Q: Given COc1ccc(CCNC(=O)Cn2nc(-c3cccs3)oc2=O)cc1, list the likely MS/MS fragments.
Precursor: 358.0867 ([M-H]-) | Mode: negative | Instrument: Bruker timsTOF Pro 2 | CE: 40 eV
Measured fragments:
s (>30%) | 107.992 232.084 82.996 [C4H3S-]
m (5-30%) | 233.092 106.042 97.005 [C3HN2O2-] 74.003 205.099 99.020 [C3H3N2O2-] 126.003 99.024 [C8H3-]
w (<5%) | 111.018 133.054 [C8H7NO-] 121.066 [C8H9O-] 74.006 138.000
Collision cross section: 184.9
